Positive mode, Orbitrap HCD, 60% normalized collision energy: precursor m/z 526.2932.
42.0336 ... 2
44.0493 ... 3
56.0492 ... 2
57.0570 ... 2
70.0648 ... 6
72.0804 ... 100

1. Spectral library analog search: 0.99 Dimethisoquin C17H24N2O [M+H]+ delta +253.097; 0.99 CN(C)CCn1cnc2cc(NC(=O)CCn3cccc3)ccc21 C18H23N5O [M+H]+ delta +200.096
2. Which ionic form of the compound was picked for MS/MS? [M+H]+
3. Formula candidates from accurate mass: C30H35N7O2 (+1.3 ppm), C26H40FN3O7 (+1.7 ppm), C21H41ClF5N5O2 (-1.8 ppm), C19H43N9O4S2 (-3.8 ppm), C29H39N3O6 (+3.9 ppm); 86 CHNOPSFCl formulas within 5 ppm
4. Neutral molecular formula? C30H35N7O2
5. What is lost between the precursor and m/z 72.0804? C26H26N6O2
6. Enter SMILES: C=CC(=O)Nc1cc(Nc2nccc(-c3cn(C4CC4)c4ccccc34)n2)c(OC)cc1N(C)CCN(C)C
7. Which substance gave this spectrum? Almonertinib
